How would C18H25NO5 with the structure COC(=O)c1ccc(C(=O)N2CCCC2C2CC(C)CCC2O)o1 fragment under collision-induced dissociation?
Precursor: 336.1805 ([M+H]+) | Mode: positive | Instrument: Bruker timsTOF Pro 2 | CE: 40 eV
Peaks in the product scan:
79.054 ... 5 "C6H7+", 81.070 ... 8 "C6H9+", 93.070 ... 11 "C7H9+", 95.086 ... 5 "C7H11+", 107.086 ... 8 "C8H11+", 149.132 ... 6 "C11H17+", 153.019 ... 100 "C7H5O4+", 222.076 ... 5 "C11H12NO4+"
CCS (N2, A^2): 181.3
